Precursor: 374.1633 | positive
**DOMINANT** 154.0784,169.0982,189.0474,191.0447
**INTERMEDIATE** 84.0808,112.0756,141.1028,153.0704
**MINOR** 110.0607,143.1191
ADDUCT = [M+H]+
FORMULA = C20H24ClN3O2
FRAGMENTS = 189.0474 C12H10Cl+, 169.0982 C8H13N2O2+, 154.0784 C12H10+, 153.0704 C12H9+, 143.1191 C7H15N2O+, 141.1028 C7H13N2O+, 112.0756 C6H10NO+, 84.0808 C5H10N+
DIAGNOSTIC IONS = 84.0808 = tetrahydropyridinium (piperidine type)
SMILES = CNC(=O)C1CCCN(C(=O)NC(C)c2ccc(Cl)c3ccccc23)C1
NAME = N1-[1-(4-chloronaphthalen-1-yl)ethyl]-N3-methylpiperidine-1,3-dicarboxamide
INSTRUMENT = Bruker timsTOF Pro 2
COLLISION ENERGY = 40 eV
CCS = 190.5
